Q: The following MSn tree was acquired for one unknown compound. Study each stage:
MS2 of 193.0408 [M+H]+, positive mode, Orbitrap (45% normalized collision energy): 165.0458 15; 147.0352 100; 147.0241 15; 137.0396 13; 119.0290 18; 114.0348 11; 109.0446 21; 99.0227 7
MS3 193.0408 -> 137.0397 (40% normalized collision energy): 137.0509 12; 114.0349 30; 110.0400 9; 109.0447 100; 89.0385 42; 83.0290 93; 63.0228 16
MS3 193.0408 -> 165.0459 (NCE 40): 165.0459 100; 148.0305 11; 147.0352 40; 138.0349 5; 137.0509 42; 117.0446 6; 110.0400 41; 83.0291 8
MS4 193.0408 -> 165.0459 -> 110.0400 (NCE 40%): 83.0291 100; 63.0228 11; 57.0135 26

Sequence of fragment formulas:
C9H6FN2O2+ -(CN2O)-> C8H6FO+
C9H6FN2O2+ -(CO)-> C8H6FN2O+ -(C2HNO)-> C6H5FN+
FORMULA	C9H5FN2O2
SMILES	O=C(O)c1cc2ccc(F)cc2nn1
